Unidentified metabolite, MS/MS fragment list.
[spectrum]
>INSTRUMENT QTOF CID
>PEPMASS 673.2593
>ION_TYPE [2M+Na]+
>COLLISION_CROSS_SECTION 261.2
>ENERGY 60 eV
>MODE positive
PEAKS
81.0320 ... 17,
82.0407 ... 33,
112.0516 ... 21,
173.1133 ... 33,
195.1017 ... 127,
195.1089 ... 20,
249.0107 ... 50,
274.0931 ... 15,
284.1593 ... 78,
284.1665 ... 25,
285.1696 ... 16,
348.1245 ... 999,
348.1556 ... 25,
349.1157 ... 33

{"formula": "C16H23NO4S", "smiles": "c1ccc2c(c1)C1(CCCC1)CN2S(=O)(=O)CC(OC)OC", "name": "1'-(2,2-dimethoxyethanesulfonyl)-1',2'-dihydrospiro[cyclopentane-1,3'-indole]"}
